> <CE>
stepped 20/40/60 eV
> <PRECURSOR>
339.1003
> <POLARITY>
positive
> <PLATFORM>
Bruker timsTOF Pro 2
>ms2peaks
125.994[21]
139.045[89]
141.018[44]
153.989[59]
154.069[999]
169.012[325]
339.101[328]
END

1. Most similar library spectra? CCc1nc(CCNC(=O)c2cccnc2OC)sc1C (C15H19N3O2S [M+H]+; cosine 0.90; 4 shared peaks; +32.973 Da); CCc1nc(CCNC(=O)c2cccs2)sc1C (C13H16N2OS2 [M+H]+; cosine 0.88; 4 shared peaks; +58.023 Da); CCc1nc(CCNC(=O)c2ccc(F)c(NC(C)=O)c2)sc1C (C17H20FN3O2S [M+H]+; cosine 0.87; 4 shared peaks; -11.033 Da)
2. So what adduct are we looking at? [M+H]+
3. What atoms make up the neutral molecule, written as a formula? C16H19FN2OS2
4. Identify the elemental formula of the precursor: C16H20FN2OS2+
5. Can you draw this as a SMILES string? c1(C)sc(CCNC(=O)c2c(F)cccc2SC)nc1CC
